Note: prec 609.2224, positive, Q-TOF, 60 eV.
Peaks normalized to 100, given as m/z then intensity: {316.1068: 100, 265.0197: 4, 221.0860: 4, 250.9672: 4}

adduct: [2M+Na]+
neutral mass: 293.1164
formula: C17H15N3O2
fragments: 316.1068 C17H15N3NaO2+
